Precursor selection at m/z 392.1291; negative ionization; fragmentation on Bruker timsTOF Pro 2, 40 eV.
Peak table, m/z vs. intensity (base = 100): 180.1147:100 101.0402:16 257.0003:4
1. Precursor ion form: [M+HCOO]-
2. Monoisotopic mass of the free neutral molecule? 347.1304
3. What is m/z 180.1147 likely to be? C9H14N3O-
4. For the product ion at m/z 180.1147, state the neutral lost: C9H8O4S
5. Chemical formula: C17H21N3O3S
6. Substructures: amide, sulfone, benzene ring, pyrazole
7. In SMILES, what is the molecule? c1cccc2c1C(N(C)C(=O)CCc1c(C)n[nH]c1C)CS2(=O)=O
8. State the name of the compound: 3-(3,5-dimethyl-1H-pyrazol-4-yl)-N-(1,1-dioxo-2,3-dihydro-1lambda6-benzothiophen-3-yl)-N-methylpropanamide
